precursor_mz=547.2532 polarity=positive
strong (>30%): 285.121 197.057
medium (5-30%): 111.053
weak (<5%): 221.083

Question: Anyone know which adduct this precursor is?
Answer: [2M+Na]+
Question: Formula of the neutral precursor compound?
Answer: C14H18N2O3
Question: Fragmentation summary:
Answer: 285.121 C14H18N2NaO3+, 197.057 C11H10NaO2+, 111.053 C3H8N2NaO+
Question: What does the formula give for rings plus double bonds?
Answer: 7
Question: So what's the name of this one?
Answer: 2-[1-(3-hydroxy-5,6,7,8-tetrahydronaphthalen-2-yl)-N-methylformamido]acetamide
Question: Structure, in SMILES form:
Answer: CN(CC(N)=O)C(=O)c1cc2c(cc1O)CCCC2
Question: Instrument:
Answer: Bruker timsTOF Pro 2
Question: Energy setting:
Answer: stepped 20/40/60 eV
Question: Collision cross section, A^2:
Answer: 222.7
